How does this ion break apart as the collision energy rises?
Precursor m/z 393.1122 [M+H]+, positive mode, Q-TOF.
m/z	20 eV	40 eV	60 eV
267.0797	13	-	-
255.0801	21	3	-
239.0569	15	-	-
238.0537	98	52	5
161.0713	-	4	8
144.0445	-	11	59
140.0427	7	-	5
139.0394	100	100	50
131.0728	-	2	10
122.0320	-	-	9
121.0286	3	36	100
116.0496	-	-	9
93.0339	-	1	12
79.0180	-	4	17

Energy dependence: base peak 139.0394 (C7H7O3+) at low CE -> 121.0286 (C7H5O2+) at high CE.
{"fragments": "267.0797 C12H15N2O3S+; 255.0801 C11H15N2O3S+; 238.0537 C11H12NO3S+; 144.0445 C9H6NO+; 139.0394 C7H7O3+; 131.0728 C9H9N+; 121.0286 C7H5O2+; 93.0339 C6H5O+", "formula": "C18H20N2O6S", "smiles": "Cc1oc(CNC(=O)c2ccc3c(c2)CC(C)N3S(C)(=O)=O)cc1C(=O)O"}
